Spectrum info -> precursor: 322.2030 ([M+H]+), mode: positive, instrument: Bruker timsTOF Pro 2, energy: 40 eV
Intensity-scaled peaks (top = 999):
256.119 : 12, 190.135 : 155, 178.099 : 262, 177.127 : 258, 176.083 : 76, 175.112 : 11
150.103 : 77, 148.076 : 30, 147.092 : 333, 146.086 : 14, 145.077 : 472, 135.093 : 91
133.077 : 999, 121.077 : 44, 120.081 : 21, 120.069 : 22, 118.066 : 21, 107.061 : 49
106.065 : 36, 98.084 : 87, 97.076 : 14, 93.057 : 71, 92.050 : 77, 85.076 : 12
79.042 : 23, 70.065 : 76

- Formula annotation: C19H23N5
- Which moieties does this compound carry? tertiary amine, pyridine, piperazine, imidazole
- Structural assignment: Cc1ccn2c(CN3CCN(Cc4ccncc4)CC3)cnc2c1
